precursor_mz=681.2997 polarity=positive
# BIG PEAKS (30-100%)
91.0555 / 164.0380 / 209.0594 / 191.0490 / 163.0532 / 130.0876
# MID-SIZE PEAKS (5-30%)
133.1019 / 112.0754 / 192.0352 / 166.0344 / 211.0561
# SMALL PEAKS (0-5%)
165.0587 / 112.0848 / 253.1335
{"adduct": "[2M+H]+", "neutral_mass": "340.1457", "formula": "C16H24N2O4S", "fragments": "164.0380 C5H10NO3S+, 163.0532 C5H11N2O2S+, 91.0555 C7H7+", "rdbe": "6", "groups": "carboxylic acid, sulfonamide, benzene ring, piperidine", "smiles": "CCCC(NS(=O)(=O)N1CCC(C(=O)O)CC1)c1ccccc1", "instrument": "Bruker timsTOF Pro 2", "collision_energy": "60 eV", "ccs": "249.0"}
